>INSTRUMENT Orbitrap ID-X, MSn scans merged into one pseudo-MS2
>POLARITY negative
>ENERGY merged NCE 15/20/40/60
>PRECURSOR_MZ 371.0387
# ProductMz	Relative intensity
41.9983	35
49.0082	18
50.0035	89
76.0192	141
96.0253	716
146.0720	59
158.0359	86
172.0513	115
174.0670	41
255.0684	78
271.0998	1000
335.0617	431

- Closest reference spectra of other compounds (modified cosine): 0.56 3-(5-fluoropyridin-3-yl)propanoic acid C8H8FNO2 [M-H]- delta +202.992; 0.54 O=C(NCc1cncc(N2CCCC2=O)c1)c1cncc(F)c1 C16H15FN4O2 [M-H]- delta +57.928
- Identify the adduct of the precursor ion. [M+Cl]-
- Formula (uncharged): C14H13FN4O3S
- Fragment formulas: 335.0617 C14H12FN4O3S-; 271.0998 C14H12FN4O-; 96.0253 C5H3FN-
- Suggested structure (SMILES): CN1c2ccc(NC(=O)c3cncc(F)c3)cc2N(C)S1(=O)=O
